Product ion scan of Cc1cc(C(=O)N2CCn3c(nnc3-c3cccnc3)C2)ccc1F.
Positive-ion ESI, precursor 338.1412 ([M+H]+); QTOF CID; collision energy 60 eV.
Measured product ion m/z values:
Intense [above 30% of base peak]: 109.045 [C7H6F+] / 137.040 [C8H6FO+]. Moderate [5-30%]: 83.030. Faint [below 5%]: 105.045.
